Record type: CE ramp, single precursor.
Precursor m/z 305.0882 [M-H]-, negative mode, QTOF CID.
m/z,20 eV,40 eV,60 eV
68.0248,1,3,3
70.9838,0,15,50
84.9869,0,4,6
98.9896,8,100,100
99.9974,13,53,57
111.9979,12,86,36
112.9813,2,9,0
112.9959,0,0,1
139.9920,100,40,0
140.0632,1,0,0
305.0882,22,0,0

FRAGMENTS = 139.9920 C4H2N3OS-; 111.9979 C3H2N3S-; 99.9974 C2H2N3S-
FORMULA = C14H15FN4OS
SMILES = O=C(CSc1nnc[nH]1)N(Cc1ccccc1F)C1CC1
NAME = N-cyclopropyl-N-[(2-fluorophenyl)methyl]-2-(4H-1,2,4-triazol-3-ylsulfanyl)acetamide
